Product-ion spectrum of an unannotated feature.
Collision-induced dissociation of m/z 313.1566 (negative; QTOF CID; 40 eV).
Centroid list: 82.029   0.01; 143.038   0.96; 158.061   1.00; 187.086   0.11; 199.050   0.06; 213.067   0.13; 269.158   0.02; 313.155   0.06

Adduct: [M-H]-
Precursor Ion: C18H21N2O3-
Formula: C18H22N2O3
Smiles: COc1cc(CNC(=O)C2(C)CCOCC2)c2ccccc2n1
